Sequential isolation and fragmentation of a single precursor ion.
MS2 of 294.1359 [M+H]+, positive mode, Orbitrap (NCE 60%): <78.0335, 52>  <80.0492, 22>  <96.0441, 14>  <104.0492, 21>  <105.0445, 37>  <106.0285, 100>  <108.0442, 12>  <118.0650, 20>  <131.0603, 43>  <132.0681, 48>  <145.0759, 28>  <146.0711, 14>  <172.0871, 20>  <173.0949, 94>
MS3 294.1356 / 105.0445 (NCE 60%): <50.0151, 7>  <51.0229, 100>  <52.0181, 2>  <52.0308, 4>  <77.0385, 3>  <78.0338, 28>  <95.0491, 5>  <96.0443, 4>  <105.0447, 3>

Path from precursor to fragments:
C16H16N5O+, minus C10H11N3O gives C6H5N2+
Formula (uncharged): C16H15N5O. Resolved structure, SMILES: Cc1nccn1-c1ccc(CNC(=O)c2cccnc2)cn1.
